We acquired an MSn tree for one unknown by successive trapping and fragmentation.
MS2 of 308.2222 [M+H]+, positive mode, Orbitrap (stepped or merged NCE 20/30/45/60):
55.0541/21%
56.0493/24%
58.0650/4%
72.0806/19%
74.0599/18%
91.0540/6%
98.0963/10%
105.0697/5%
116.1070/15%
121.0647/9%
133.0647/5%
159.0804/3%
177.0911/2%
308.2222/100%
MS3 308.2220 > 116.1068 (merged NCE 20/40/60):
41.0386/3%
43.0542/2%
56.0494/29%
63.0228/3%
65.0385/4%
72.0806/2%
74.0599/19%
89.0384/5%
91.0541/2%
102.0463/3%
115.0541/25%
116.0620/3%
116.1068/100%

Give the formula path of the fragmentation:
C18H30NO3+ -(C12H16O2)-> C6H14NO+
Question: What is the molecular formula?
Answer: C18H29NO3
Question: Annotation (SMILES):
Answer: CC(C)NCC(O)COc1ccc(CCOCC2CC2)cc1
Question: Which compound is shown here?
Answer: Levobetaxolol
